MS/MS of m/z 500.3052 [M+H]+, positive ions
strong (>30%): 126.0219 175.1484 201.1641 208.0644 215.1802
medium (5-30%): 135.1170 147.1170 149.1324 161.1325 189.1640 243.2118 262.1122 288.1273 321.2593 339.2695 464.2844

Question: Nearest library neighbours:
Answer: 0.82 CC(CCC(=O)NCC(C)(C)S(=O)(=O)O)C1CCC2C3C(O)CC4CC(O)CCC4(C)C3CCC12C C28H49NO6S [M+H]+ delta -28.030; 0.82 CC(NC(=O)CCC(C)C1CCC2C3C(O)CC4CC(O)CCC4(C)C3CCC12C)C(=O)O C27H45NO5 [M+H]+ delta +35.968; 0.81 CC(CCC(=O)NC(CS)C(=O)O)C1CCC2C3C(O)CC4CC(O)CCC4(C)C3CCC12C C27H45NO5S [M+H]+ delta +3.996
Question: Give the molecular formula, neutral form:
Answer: C26H45NO6S
Question: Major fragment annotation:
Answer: 208.0644 C7H14NO4S+, 201.1641 C15H21+, 126.0219 C2H8NO3S+
Question: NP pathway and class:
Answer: Terpenoids; Steroids; Cholane steroids
Question: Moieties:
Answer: amide, alcohol, sulfonic acid, steroid-type tetracycle
Question: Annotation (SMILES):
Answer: CC(CCC(=O)NCCS(=O)(=O)O)C1CCC2C3C(O)CC4CC(O)CCC4(C)C3CCC12C
Question: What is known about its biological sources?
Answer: Homo sapiens
Question: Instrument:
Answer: Orbitrap ID-X
Question: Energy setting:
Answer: NCE 30
